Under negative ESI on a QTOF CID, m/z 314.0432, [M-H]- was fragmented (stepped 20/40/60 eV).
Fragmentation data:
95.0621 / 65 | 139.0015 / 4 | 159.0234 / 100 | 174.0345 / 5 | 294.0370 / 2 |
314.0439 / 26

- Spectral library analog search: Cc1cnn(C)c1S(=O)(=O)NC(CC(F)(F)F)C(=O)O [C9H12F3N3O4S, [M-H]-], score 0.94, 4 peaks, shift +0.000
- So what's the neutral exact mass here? 315.0501
- Candidate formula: C9H12F3N3O4S
- Main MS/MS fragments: 174.0345 C5H8N3O2S-; 159.0234 C5H7N2O2S-; 139.0015 C4H2F3O2-
- Compute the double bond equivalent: 4
- Structure, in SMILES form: CCn1cc(S(=O)(=O)NC(CC(F)(F)F)C(=O)O)cn1
